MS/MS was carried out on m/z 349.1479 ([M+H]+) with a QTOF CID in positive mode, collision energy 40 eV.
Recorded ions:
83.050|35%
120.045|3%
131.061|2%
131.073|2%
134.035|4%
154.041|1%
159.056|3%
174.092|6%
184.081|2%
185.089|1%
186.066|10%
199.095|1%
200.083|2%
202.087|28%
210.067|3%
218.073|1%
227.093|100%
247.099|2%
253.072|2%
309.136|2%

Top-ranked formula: C17H18F2N4O2
Proposed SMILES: Cc1[nH]nc(C(F)F)c1NC(=O)c1cccc(NC(=O)C2CC2C)c1
